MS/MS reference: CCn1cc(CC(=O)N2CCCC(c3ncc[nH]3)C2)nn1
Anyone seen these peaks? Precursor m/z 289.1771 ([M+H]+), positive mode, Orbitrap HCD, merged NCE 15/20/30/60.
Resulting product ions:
data <- data.frame(mz = c(54.0337, 81.0446, 82.0286, 83.0602, 95.0603, 110.0348, 110.0600, 123.0916, 135.0917, 138.0662, 152.1182, 289.1772),
  ab = c(5, 3, 9, 4, 15, 22, 14, 19, 4, 26, 24, 100))
